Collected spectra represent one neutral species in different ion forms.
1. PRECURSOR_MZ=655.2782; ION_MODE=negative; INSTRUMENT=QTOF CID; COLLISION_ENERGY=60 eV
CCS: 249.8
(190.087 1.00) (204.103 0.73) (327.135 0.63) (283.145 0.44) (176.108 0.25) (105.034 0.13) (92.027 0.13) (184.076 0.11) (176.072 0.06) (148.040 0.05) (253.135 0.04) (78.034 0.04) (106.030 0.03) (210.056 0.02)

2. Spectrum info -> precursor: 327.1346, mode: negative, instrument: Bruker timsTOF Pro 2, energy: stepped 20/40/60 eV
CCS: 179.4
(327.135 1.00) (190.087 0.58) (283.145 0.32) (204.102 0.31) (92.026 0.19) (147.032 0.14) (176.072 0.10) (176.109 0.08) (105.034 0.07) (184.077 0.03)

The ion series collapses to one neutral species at 328.1427 from 655.2782 as [2M-H]-; 328.1419 from 327.1346 as [M-H]-.
Formula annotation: C18H20N2O4. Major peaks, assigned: from the [2M-H]- precursor, 327.135 C18H19N2O4-; 283.145 C17H19N2O2-; 204.103 C12H14NO2-; 190.087 C11H12NO2-; 176.108 C11H14NO-. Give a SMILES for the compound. CC(C)C(NC(=O)c1cccc(OCc2cccnc2)c1)C(=O)O.
